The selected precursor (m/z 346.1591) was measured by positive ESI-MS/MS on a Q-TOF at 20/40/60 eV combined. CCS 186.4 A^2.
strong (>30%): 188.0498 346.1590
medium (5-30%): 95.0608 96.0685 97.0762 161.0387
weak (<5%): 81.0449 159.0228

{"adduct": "[M+H]+", "formula": "C18H23N3O2S", "smiles": "Cc1cccc(C2=CCN(S(=O)(=O)c3c(C)cnn3C)CC2)c1C"}
